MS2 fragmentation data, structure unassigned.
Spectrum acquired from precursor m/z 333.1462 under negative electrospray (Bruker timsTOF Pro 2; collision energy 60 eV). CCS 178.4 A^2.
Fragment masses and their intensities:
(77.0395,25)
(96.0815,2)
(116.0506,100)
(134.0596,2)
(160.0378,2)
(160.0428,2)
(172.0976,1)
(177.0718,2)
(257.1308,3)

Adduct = [M-H]-
Neutral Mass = 334.1529
Precursor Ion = C17H21N2O5-
Fragments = 257.1308 C15H17N2O2-; 116.0506 C8H6N-; 77.0395 C6H5-
Formula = C17H22N2O5
Smiles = COCC1(C(=O)O)CCCN(C(=O)CNC(=O)c2ccccc2)C1
